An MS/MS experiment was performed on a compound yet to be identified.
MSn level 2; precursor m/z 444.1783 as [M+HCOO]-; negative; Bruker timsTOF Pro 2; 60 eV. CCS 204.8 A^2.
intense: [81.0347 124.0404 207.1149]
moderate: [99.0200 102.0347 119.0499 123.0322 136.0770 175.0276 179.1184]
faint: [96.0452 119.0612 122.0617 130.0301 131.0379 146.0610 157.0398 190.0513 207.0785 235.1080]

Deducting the [M+HCOO]- adduct from the precursor gives 444.1783 - 44.9982 = 399.1801 Da.
93 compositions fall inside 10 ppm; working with C21H25N3O5 (+1.7 ppm; RDBE 11).
Subformula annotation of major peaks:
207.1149 C11H15N2O2-, loss of C11H11NO5
124.0404 C6H6NO2-, loss of C16H20N2O5
119.0499 C8H7O-, loss of C14H19N3O6
102.0347 C7H4N-, loss of C15H22N2O7
81.0347 C5H5O-, loss of C17H21N3O6
Pieces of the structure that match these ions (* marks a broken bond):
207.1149 *N1CCC(NC(=O)c2ccoc2C)CC1
124.0404 *NC(=O)c1ccoc1C
81.0347 *c1ccoc1C
Compound: N-(1-{2-[(2-methoxyphenyl)formamido]acetyl}piperidin-4-yl)-2-methylfuran-3-carboxamide. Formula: C21H25N3O5. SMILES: COc1ccccc1C(=O)NCC(=O)N1CCC(NC(=O)c2ccoc2C)CC1.
